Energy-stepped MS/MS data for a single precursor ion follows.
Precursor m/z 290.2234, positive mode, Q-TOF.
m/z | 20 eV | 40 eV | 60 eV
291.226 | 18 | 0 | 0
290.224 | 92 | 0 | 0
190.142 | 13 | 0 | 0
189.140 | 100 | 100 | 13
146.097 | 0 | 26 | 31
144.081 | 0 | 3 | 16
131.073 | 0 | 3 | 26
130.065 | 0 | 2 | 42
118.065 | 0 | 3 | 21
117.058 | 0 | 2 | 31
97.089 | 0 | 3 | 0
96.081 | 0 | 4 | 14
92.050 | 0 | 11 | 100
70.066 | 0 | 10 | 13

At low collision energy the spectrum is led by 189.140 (C12H17N2+); at high energy, 92.050 (C6H6N+) takes over.
1. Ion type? [M+H]+
2. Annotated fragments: 189.140 C12H17N2+, 146.097 C10H12N+, 144.081 C10H10N+, 131.073 C9H9N+, 130.065 C9H8N+, 118.065 C8H8N+, 117.058 C8H7N+, 96.081 C6H10N+
3. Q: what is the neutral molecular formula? C17H27N3O
4. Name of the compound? N-(butan-2-yl)-2-{4-[(pyridin-3-yl)methyl]piperidin-1-yl}acetamide
5. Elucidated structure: CCC(C)NC(=O)CN1CCC(Cc2cccnc2)CC1
